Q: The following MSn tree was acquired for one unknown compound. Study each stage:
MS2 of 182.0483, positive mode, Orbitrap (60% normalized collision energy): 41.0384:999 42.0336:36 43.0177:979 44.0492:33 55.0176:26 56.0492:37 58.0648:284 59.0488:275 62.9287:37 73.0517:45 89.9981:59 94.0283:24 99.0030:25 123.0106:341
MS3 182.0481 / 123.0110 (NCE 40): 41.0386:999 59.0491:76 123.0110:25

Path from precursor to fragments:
C5H12NO4S+, minus C2H5NO gives C3H7O3S+
ADDUCT	[M+H]+
FORMULA	C5H11NO4S
CLASS	Organosulfonic acids and derivatives
SMILES	CC(=O)NCCCS(=O)(=O)O
NAME	Acamprosate
